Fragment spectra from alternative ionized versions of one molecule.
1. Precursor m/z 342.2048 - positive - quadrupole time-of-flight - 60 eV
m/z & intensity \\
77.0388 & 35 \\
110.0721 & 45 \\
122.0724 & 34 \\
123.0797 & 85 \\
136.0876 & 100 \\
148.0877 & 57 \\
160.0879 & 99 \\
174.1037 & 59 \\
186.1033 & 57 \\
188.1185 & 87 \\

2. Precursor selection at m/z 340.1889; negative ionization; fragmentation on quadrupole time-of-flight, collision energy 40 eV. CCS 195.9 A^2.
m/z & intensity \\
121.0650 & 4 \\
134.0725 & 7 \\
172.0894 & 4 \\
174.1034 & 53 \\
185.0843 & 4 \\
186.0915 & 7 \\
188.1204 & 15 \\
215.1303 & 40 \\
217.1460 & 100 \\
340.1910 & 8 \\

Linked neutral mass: 341.1975 from 342.2048 as [M+H]+, 341.1962 from 340.1889 as [M-H]-
Formula	C17H23N7O
Fragments	from the [M-H]- precursor, 217.1460 C12H17N4-, 215.1303 C12H15N4-, 188.1204 C11H14N3-, 174.1034 C10H12N3-, 134.0725 C7H8N3-
Smiles	CCn1nncc1C(=O)N1CC(c2nc(C3CC3)n[nH]2)C(C2CC2)C1
